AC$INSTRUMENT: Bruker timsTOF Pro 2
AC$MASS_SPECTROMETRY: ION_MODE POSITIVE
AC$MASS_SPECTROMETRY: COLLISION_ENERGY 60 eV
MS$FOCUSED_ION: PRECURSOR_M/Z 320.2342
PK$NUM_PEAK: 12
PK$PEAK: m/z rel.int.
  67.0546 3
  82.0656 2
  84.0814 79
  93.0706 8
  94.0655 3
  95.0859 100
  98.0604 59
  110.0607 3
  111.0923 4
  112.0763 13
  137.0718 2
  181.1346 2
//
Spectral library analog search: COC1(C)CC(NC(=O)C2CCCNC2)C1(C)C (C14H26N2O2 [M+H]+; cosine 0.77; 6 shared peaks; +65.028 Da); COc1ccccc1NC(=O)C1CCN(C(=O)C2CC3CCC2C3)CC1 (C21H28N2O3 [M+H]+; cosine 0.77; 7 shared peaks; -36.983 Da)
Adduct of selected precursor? [M+H]+
Possible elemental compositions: C17H34ClNO2 (-2.8 ppm), C18H29N3O2 (+3.0 ppm), C13H30ClN7 (+5.6 ppm), C15H33N3O2S (-7.6 ppm), C13H27F2N7 (-8.4 ppm); 10 CHNOPSFCl formulas within 10 ppm
From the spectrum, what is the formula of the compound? C18H29N3O2
What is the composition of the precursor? C18H30N3O2+
Give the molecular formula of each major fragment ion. 112.0763 C6H10NO+; 111.0923 C6H11N2+; 110.0607 C6H8NO+; 98.0604 C5H8NO+; 95.0859 C7H11+; 93.0706 C7H9+; 84.0814 C5H10N+; 67.0546 C5H7+
Signature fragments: 84.0814 = tetrahydropyridinium (piperidine type)
Groups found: amide; urea; piperidine; pyrrolidine
Compound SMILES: O=C(NC1CC2CCC1C2)C1CCCN(C(=O)N2CCCC2)C1
